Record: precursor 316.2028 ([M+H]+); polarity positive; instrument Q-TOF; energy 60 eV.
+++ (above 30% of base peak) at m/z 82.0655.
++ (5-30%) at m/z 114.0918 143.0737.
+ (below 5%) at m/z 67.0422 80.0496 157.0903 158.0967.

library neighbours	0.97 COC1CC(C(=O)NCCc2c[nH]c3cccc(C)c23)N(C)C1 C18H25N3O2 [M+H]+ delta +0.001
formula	C18H25N3O2
smiles	COC1CC(C(=O)NCCc2c[nH]c3cc(C)ccc23)N(C)C1
